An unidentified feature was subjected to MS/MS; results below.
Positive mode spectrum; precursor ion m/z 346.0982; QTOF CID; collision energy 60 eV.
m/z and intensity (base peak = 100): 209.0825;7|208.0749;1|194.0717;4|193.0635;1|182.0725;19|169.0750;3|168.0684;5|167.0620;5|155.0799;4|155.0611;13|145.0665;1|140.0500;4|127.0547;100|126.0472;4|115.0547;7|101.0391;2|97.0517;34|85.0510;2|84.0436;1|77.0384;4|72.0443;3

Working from [M+H]+: M = 346.0982 - 1.0073 = 345.0909 Da.
Accurate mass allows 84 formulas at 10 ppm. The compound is C15H15N5O3S (+4.0 ppm, 11 rings plus double bonds).
How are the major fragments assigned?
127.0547 C10H7+, loss of C5H9N5O3S
126.0472 C10H6+, loss of C5H10N5O3S
97.0517 C3H5N4+, loss of C12H11NO3S
77.0384 C6H5+, loss of C9H11N5O3S; phenyl
Bond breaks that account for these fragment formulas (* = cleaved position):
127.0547 *c1ccc2ccccc2c1
126.0472 *c1ccc2ccccc2c1
97.0517 *Cn1cnc(N*)n1
Record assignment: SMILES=CNC(=O)Cn1cnc(NS(=O)(=O)c2ccc3ccccc3c2)n1; formula=C15H15N5O3S
Positional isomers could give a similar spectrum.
